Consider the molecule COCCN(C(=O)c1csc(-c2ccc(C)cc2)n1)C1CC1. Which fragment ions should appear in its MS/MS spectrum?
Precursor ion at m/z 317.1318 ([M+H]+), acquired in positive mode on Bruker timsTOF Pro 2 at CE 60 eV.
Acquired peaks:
174.0376 55
159.0141 38
147.0266 24
142.0650 15
130.0656 100
117.0575 35
103.0544 29
91.0545 32
CCS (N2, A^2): 175.5
